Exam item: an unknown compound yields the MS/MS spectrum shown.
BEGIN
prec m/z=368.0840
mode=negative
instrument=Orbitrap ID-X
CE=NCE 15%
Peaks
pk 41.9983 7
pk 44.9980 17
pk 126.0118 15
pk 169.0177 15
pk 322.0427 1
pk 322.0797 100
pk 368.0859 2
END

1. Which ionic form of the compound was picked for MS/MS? [M+HCOO]-
2. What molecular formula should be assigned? C15H18ClN3OS
3. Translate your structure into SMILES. C(=O)(NCC(c1cccs1)N(C)C)Nc1ccc(Cl)cc1
